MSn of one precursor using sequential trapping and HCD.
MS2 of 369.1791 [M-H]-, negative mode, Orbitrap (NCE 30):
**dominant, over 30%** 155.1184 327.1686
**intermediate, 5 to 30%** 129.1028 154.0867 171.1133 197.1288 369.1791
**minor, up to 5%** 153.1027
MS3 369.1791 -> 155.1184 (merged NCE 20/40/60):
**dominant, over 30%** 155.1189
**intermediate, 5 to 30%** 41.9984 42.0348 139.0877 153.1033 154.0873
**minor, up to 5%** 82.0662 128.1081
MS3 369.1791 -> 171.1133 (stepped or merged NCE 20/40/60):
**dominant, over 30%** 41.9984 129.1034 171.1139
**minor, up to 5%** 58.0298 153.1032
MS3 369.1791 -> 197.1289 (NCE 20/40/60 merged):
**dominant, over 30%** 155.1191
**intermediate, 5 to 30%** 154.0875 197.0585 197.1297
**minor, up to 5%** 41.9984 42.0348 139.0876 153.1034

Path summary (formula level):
C19H24F3N2O2- -(C11H9F3O)-> C8H15N2O-
C19H24F3N2O2- -(C11H9F3)-> C8H15N2O2-
C19H24F3N2O2- -(C9H7F3)-> C10H17N2O2-
Elemental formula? C19H25F3N2O2
Identify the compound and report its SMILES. CCC(C)C(NC(C)=O)C(=O)NC1CC(c2ccc(C(F)(F)F)cc2)C1
